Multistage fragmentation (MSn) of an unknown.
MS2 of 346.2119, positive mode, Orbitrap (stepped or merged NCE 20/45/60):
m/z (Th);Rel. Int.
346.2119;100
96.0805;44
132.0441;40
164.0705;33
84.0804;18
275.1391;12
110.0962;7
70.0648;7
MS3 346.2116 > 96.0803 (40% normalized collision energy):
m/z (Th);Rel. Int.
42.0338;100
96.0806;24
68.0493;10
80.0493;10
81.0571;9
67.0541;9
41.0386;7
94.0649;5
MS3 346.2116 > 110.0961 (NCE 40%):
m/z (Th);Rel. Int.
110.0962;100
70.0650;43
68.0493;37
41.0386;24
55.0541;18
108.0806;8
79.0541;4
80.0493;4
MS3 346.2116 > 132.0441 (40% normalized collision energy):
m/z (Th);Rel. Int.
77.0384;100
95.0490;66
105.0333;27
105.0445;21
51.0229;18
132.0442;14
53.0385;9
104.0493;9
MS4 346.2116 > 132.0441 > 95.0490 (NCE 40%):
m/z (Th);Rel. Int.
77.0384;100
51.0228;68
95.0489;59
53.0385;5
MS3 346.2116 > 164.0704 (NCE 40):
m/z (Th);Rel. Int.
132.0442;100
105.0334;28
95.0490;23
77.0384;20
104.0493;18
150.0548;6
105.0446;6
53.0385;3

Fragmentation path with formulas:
C19H28N3O3+ -(C13H18N2O3)-> C6H10N+
C19H28N3O3+ -(C12H16N2O3)-> C7H12N+
C19H28N3O3+ -(C11H22N2O2)-> C8H6NO+
C19H28N3O3+ -(C10H18N2O)-> C9H10NO2+
Ion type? [M+H]+
Formula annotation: C19H27N3O3
Assigned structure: COC(=O)c1ccccc1NC(=O)CN1CCC(N2CCCC2)CC1
